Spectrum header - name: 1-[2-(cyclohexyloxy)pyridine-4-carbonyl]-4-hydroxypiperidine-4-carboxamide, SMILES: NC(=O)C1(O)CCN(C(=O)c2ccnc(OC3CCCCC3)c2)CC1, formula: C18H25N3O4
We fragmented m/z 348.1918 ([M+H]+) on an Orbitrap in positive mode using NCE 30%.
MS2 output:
strong (>30%): 221.0919 [C11H13N2O3+] 266.1134 [C12H16N3O4+]
medium (5-30%): 98.0597 [C5H8NO+] 109.0757 [C6H9N2+] 110.0596 [C6H8NO+] 122.0233 [C6H4NO2+] 127.0861 [C6H11N2O+] 139.0498 [C6H7N2O2+] 142.0608 204.1017 [C12H14NO2+]
weak (<5%): 140.0338 [C6H6NO3+] 151.0748 203.0810 [C11H11N2O2+] 231.0766 [C12H11N2O3+]
